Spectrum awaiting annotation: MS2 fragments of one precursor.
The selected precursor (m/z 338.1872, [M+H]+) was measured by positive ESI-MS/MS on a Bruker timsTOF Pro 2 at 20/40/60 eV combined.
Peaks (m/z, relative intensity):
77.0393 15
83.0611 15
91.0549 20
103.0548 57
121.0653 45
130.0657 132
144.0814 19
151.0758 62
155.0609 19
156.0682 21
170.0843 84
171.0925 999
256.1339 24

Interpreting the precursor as [M+H]+ gives M = 338.1872 - 1.0073, i.e. 337.1799 Da.
30 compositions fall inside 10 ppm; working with C20H23N3O2 (+2.7 ppm; RDBE 11).
So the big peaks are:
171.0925 C11H11N2+, loss of C9H13NO2
170.0843 C11H10N2+, loss of C9H14NO2
151.0758 C9H11O2+, loss of C11H13N3
130.0657 C9H8N+, loss of C11H16N2O2
121.0653 C8H9O+, loss of C12H15N3O
103.0548 C8H7+, loss of C12H17N3O2
Structural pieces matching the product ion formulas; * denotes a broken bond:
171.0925 *C(c1ccccc1)c1nccn1C
170.0843 *C(c1ccccc1)c1nccn1C
151.0758 *Cc1cc(OC)ccc1OC
Our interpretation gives [(2,5-dimethoxyphenyl)methyl][(1-methyl-1H-imidazol-2-yl)(phenyl)methyl]amine (C20H23N3O2): COc1ccc(OC)c(CNC(c2ccccc2)c2nccn2C)c1
